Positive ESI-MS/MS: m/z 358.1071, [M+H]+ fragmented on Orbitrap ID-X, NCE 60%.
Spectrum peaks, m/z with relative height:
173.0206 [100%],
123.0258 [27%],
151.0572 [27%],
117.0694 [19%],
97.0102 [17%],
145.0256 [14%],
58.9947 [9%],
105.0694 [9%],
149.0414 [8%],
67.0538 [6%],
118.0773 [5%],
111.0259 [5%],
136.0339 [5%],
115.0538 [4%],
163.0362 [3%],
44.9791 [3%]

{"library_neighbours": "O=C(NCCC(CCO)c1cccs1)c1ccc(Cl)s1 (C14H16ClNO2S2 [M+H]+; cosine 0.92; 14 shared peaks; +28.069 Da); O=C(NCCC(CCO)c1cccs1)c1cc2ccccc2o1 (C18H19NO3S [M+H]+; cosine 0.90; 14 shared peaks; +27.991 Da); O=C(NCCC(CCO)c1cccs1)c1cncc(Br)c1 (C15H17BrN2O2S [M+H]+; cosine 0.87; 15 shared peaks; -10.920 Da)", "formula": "C17H18F3NO2S", "precursor_ion": "C17H19F3NO2S+", "fragments": "173.0206 C8H4F3O+, 151.0572 C9H11S+, 145.0256 C7H4F3+, 123.0258 C7H7S+, 97.0102 C5H5S+", "smiles": "O=C(NCCC(CCO)c1ccsc1)c1cccc(C(F)(F)F)c1", "name": "N-[5-hydroxy-3-(thiophen-3-yl)pentyl]-3-(trifluoromethyl)benzamide"}
